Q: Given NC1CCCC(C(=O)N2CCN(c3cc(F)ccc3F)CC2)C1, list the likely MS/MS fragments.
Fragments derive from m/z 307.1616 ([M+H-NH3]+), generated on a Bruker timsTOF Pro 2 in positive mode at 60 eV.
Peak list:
abundant [> 30 %]: 79.0546; 81.0699; 156.0626
less abundant [5–30 %]: 77.0388; 109.0454; 140.0314; 199.1039
low abundance [≤ 5 %]: 136.0565
